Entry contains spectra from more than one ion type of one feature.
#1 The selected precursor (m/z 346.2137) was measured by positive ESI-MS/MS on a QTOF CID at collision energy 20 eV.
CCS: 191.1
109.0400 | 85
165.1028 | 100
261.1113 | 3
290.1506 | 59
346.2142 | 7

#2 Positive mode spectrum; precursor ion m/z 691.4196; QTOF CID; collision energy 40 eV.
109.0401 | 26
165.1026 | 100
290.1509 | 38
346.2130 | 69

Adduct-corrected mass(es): 345.2064 from 346.2137 as [M+H]+; 345.2062 from 691.4196 as [2M+H]+.
FORMULA	C19H27N3O3
FRAGMENTS	from the [M+H]+ precursor, 290.1506 C15H20N3O3+, 165.1028 C9H13N2O+, 109.0400 C5H5N2O+
SMILES	c1nn(C(C)(C)C)c(C)c1C(=O)Nc1cc(OCC)ccc1OCC
